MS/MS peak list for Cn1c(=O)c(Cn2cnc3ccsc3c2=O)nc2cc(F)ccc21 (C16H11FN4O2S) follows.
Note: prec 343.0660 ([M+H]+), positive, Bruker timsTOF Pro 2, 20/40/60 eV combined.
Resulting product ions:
INTENSE [above 30% of base peak]: [163.0671 [C9H8FN2+] 191.0621 [C10H8FN2O+] 343.0670 [C16H12FN4O2S+]]
MODERATE [5-30%]: [110.0407 146.0406]
FAINT [below 5%]: [83.0298 95.0297 109.0454 [C7H6F+] 121.0328 122.0404 134.0404 135.0476 136.0552 137.0526 [C7H6FN2+] 147.0369 [C8H4FN2+] 148.0427]
CCS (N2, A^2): 176.8
